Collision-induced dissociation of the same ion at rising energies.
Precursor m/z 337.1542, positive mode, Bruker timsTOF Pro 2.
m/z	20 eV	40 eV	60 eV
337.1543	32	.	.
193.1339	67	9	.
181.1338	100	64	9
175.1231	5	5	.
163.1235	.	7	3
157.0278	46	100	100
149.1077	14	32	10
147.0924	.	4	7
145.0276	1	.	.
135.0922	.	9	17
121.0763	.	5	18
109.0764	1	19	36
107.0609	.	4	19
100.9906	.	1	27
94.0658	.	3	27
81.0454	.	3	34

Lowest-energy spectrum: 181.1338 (C10H17N2O+) on top. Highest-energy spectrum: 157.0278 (C5H6ClN4+) on top.
ADDUCT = [M+H]+
FRAGMENTS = 193.1339 C11H17N2O+, 181.1338 C10H17N2O+, 157.0278 C5H6ClN4+, 149.1077 C9H13N2+, 135.0922 C8H11N2+, 121.0763 C7H9N2+, 109.0764 C6H9N2+, 107.0609 C6H7N2+
FORMULA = C15H21ClN6O
SMILES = CCn1cc(C2OCCCC2CNc2ncnc(N)c2Cl)cn1
NAME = 5-chloro-N4-{[(2R,3S)-2-(1-ethyl-1H-pyrazol-4-yl)oxan-3-yl]methyl}pyrimidine-4,6-diamine
